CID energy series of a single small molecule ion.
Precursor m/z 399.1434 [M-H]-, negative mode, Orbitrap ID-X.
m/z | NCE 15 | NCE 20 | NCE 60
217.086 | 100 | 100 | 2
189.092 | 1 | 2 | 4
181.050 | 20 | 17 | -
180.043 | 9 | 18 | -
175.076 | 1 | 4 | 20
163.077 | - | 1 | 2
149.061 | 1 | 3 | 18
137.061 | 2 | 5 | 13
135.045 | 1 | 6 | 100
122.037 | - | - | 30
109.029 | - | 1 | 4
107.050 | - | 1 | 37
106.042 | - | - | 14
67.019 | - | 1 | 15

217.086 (C13H13O3-) is most intense at low collision energy but is overtaken by 135.045 (C8H7O2-) at high collision energy.
Assigned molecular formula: C22H24O7. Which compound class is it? Organoheterocyclic compounds > Azaphilones. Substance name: Kasanosin C. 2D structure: OC1CC2=C(COC(C=CC)=C2)C(=O)C1(C)OC(=O)c1c(C)cc(O)cc1OC.
